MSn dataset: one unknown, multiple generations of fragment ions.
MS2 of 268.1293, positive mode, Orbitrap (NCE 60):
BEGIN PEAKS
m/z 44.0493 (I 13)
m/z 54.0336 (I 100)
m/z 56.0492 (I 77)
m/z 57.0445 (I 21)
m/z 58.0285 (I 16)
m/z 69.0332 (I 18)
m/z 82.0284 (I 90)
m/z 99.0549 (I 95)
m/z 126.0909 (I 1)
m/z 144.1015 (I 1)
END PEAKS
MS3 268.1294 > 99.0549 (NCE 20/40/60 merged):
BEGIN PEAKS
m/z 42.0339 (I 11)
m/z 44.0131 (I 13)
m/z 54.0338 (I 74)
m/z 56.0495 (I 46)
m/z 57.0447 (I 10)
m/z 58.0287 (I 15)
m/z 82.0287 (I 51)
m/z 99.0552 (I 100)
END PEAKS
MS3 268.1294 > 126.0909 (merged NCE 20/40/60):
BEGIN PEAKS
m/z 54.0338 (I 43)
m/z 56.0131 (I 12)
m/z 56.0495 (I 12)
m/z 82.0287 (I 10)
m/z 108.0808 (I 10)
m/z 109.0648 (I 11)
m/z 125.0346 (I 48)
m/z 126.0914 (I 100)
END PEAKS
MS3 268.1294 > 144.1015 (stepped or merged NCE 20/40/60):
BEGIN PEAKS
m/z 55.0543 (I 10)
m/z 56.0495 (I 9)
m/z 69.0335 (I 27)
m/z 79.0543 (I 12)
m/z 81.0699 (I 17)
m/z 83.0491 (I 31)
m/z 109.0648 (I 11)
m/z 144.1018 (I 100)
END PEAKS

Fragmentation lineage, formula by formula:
C12H18N3O4+ -(C8H11NO3)-> C4H7N2O+
C12H18N3O4+ -(C5H6N2O3)-> C7H12NO+
C12H18N3O4+ -(C5H4N2O2)-> C7H14NO2+
- By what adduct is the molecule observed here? [M+H]+
- Neutral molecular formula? C12H17N3O4
- Give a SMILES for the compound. Cc1cc(NC(=O)NCC2CC3COCC3O2)on1
